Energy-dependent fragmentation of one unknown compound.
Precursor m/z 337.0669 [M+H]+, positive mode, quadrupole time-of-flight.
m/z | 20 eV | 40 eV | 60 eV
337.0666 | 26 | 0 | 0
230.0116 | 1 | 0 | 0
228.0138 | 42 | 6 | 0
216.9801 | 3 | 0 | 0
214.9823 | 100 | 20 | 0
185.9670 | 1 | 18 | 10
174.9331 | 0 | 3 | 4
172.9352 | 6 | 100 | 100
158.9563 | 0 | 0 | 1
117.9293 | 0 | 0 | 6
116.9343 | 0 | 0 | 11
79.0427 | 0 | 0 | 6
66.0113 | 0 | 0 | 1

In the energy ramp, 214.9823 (C7H8BrN2O+) starts as the base peak and 172.9352 (C4H2BrN2O+) ends as it.
FRAGMENTS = 228.0138 C8H11BrN3+; 214.9823 C7H8BrN2O+; 185.9670 C5H5BrN3+; 172.9352 C4H2BrN2O+
FORMULA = C14H17BrN4O
SMILES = Cc1cccnc1N(C)C(=O)c1nn(C(C)C)cc1Br
